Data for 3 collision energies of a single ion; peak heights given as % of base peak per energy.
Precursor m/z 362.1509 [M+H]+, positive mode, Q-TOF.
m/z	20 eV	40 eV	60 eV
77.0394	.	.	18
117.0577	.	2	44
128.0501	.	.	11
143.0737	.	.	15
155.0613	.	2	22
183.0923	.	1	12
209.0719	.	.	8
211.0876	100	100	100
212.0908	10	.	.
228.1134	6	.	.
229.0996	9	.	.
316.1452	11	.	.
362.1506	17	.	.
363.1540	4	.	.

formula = C21H19N3O3
smiles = O=C(NC(C(=O)O)c1ccccc1)c1nn(-c2ccccc2)c2c1CCC2
